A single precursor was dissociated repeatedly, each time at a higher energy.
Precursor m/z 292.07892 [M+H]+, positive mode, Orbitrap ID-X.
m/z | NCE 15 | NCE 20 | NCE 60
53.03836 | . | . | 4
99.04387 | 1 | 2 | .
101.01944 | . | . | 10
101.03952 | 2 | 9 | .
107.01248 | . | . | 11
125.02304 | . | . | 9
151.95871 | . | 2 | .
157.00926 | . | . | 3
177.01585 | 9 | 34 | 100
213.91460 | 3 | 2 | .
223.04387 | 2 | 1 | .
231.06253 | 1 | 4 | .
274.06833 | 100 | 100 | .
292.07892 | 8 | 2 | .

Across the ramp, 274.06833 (C12H11F3NO3+) is the base peak at the low end and 177.01585 (C7H4F3O2+) at the high end.
fragments	274.06833 C12H11F3NO3+, 177.01585 C7H4F3O2+, 107.01248 C6H3O2+
formula	C12H12F3NO4
smiles	Cc1occ(C(F)(F)F)c1C(=O)NCC1(C(=O)O)CC1
